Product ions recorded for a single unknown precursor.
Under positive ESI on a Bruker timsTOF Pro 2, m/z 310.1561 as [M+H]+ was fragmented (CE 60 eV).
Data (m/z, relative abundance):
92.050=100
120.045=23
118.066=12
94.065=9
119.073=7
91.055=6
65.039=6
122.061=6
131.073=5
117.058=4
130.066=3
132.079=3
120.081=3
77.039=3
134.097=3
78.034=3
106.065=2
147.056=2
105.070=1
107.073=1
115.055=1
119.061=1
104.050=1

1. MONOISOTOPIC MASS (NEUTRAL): 309.1477
2. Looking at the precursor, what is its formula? C18H20N3O2+
3. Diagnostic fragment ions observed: 77.039 = phenyl
4. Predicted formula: C18H19N3O2
5. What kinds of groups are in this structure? amide, lactam, benzene ring, pyridine, piperazine
6. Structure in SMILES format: Cc1ccc(N2CCN(C(=O)c3ccc(C)nc3)CC2=O)cc1
